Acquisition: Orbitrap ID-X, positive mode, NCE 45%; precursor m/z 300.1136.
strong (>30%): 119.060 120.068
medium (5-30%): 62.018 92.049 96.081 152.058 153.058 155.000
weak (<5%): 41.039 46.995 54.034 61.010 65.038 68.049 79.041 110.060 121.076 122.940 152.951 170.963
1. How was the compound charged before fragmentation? [M+H]+
2. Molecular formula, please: C16H14FN3O2
3. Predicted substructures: amide, benzene ring, pyrimidine, aryl fluoride
4. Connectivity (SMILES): O=C(c1ccnc(C2CC2)n1)N1CCOc2cccc(F)c21
